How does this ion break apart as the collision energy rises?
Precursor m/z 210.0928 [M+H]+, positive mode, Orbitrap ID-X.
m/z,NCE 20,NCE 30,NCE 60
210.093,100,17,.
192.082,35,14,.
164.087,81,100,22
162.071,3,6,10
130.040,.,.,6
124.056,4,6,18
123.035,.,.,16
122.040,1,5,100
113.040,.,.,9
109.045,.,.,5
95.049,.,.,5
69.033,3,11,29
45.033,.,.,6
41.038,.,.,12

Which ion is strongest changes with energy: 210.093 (C11H13FNO2+) at the low end, 122.040 (C7H5FN+) at the high end.
Fragments: 192.082 C11H11FNO+; 164.087 C10H11FN+; 124.056 C7H7FN+; 122.040 C7H5FN+; 69.033 C4H5O+; 41.038 C3H5+
Formula: C11H12FNO2
Smiles: O=C(O)C1CCN(c2ccccc2F)C1
Name: 1-(2-fluorophenyl)pyrrolidine-3-carboxylic acid
